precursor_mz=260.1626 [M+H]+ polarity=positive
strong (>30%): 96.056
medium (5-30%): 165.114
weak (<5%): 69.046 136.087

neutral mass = 259.1545
candidate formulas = C12H17N7 (+3.0 ppm), C16H21NO2 (-7.4 ppm), C11H21N3O4 (+8.2 ppm); 9 CHNOPSFCl formulas within 10 ppm
formula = C12H17N7
fragments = 165.114 C8H13N4+; 136.087 C7H10N3+; 96.056 C4H6N3+
rdbe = 8
smiles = Cn1ncc(CN2CCCC2c2ccc(N)nn2)n1
name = 6-{1-[(2-methyl-2H-1,2,3-triazol-4-yl)methyl]pyrrolidin-2-yl}pyridazin-3-amine
instrument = Bruker timsTOF Pro 2
collision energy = 40 eV
